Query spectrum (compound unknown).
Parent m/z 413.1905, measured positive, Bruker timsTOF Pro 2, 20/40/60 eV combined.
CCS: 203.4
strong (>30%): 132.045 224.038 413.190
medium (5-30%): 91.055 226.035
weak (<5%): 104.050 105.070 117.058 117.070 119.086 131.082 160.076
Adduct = [M+H]+
Precursor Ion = C23H29N2O3S+
Diagnostic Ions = 91.055 = benzyl/tropylium
Formula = C23H28N2O3S
Smiles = c1ccc(C(CC)C2CCCN2C(=O)c2ccc(N3CCCS3(=O)=O)cc2)cc1
